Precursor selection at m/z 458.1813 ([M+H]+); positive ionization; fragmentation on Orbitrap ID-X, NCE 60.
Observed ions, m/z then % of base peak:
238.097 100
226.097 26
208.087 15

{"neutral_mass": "457.1750", "precursor_ion": "C25H24N5O4+", "fragments": "238.097 C14H12N3O+, 226.097 C13H12N3O+, 208.087 C13H10N3+", "formula": "C25H23N5O4", "rdbe": "17", "groups": "methoxy, benzene ring, pyrazole", "smiles": "CCOc1ccc(-c2noc(Cn3ccn4nc(-c5ccccc5C)cc4c3=O)n2)cc1OC"}
